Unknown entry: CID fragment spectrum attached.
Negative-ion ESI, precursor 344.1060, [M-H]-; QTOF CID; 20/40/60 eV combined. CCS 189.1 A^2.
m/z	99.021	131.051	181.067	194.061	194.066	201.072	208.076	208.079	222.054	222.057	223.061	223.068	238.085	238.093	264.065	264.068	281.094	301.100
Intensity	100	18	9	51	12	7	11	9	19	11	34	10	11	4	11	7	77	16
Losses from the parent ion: CHNO (isocyanic acid) to 301.100
Give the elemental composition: C17H16FN3O4
2D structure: COc1ccc(-c2ccc(C(=O)NC(C(N)=O)C(N)=O)c(F)c2)cc1
